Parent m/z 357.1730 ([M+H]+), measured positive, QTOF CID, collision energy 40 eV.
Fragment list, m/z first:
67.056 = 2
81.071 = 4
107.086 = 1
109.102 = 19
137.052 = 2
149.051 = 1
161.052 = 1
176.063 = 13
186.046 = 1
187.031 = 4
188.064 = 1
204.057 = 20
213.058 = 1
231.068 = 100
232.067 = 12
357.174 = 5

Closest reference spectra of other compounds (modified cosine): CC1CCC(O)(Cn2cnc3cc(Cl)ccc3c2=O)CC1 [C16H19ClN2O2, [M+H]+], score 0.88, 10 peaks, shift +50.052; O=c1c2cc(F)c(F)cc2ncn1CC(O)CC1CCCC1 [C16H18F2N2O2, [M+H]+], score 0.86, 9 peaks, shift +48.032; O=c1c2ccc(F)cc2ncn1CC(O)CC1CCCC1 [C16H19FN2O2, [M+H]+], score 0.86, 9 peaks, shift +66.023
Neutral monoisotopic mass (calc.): 356.1649
Which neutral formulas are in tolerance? C19H21FN4O2 (+2.4 ppm), C15H30Cl2N2O3 (+6.7 ppm), C24H21FN2 (-8.9 ppm), C9H25ClN10OS (+9.9 ppm); 62 CHNOPSFCl formulas within 10 ppm
Top-ranked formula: C19H21FN4O2
Top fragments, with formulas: 231.068 C11H8FN4O+; 109.102 C8H13+; 81.071 C6H9+
Functional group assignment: alcohol; benzene ring; pyrazole; pyrimidine; aryl fluoride
Enter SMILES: CC1CCC(O)(Cn2cnc3c(cnn3-c3ccc(F)cc3)c2=O)CC1
